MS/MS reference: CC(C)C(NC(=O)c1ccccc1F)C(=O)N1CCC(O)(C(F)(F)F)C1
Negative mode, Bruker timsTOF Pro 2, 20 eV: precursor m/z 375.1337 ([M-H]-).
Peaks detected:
s > 30 %	305.1311
m 5–30 %	209.0937, 285.1253, 375.1337
w ≤ 5 %	174.0920, 220.0784
Collision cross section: 179.8
